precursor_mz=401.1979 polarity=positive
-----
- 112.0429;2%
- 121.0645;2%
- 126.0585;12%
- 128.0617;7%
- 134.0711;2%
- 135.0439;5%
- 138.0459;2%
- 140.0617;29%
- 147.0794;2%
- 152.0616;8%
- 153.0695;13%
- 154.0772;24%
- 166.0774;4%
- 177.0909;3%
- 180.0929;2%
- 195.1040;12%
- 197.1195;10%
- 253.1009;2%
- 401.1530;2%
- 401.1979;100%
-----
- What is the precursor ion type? [M+H]+
- Which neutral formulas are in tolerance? C21H25FN4O3 (-1.1 ppm), C18H34F2O3S2 (-2.8 ppm), C20H32O6S (-3.3 ppm); 47 CHNOPSFCl formulas within 5 ppm
- Write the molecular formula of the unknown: C21H25FN4O3
- Peak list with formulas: 197.1195 C9H14FN4+; 195.1040 C9H12FN4+; 166.0774 C8H9FN3+; 154.0772 C7H9FN3+; 152.0616 C7H7FN3+; 140.0617 C6H7FN3+; 135.0439 C8H7O2+; 128.0617 C5H7FN3+
- Compute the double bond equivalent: 11
- Structural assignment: Cc1ncnc(N2CCN(C(=O)COc3cccc4c3OC(C)(C)C4)CC2)c1F
- Instrument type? Orbitrap ID-X
- Energy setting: NCE 15/20/45/60 merged
